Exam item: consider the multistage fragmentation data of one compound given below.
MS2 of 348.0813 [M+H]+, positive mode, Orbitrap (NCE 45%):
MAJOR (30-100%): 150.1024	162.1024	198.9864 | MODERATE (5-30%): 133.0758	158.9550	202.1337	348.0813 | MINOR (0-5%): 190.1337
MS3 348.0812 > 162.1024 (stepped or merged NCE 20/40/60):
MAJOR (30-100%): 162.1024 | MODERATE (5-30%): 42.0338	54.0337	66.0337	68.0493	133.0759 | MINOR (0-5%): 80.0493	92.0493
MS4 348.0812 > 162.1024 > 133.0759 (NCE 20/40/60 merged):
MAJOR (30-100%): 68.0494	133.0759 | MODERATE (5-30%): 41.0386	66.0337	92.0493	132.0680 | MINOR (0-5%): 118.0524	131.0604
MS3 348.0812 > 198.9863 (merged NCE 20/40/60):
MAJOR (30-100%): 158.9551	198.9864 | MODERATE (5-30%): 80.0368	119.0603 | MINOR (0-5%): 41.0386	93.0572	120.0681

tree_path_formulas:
C15H19BrN5+ -(C6H7BrN2)-> C9H12N3+ -(CH3N)-> C8H9N2+
C15H19BrN5+ -(C8H11N3)-> C7H8BrN2+
- State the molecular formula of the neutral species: C15H18BrN5
- SMILES: c1(C2CC2)nc(C)cc(N2CC(Cn3cc(Br)cn3)C2)n1
